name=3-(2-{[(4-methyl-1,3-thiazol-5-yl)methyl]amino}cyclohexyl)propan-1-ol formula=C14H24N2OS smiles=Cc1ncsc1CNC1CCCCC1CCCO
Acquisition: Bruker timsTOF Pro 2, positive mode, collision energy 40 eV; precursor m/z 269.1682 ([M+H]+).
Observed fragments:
intense (>30%): [112.022 [C5H6NS+]]
moderate (5-30%): [81.070 [C6H9+], 85.011]
faint (<5%): [100.022 [C4H6NS+], 129.049 [C5H9N2S+]]
